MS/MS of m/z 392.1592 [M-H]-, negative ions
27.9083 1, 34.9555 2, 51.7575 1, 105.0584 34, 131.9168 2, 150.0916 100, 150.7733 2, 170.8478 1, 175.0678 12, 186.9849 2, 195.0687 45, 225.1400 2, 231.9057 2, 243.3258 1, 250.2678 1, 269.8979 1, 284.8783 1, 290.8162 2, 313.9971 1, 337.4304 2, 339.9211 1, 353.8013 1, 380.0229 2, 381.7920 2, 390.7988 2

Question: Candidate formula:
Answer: C20H22F3N3O2
Question: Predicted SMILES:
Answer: CCOCc1cccc(NC(=O)C2CCc3nc(C)nc(C(F)(F)F)c3C2)c1
Question: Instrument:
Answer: Bruker timsTOF Pro 2
Question: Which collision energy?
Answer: 60 eV
Question: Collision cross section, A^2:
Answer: 211.1
